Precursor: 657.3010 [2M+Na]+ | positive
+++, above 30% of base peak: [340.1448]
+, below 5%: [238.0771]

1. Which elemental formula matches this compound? C14H21F2N3O3
2. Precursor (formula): C28H42F4N6NaO6+
3. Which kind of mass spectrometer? Bruker timsTOF Pro 2
4. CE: 20/40/60 eV combined
5. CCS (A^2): 260.0
